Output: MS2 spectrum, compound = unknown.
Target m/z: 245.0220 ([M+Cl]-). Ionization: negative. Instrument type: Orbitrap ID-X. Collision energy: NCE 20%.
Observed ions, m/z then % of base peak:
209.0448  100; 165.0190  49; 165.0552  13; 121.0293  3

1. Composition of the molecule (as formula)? C10H10O5
2. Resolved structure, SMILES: CC1OC(=O)c2c(O)ccc(O)c2C1O
